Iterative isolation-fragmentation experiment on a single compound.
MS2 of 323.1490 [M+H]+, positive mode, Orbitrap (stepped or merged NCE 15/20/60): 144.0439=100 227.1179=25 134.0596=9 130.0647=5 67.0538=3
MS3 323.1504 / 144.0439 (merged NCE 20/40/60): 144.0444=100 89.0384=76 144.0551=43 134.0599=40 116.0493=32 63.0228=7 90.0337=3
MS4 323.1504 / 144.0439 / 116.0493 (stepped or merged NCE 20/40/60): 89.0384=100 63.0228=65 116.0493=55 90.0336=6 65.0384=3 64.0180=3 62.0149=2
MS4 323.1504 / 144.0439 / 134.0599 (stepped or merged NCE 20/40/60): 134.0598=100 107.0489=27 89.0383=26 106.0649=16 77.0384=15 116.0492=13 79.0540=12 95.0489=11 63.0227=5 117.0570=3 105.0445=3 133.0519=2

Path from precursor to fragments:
C18H19N4O2+, minus C9H13N3O gives C9H6NO+, minus CO gives C8H6N+
- Which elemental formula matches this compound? C18H18N4O2
- Inferred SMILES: O=C(c1ccc2[nH]ccc2c1)N1CCC(Oc2cccnn2)CC1
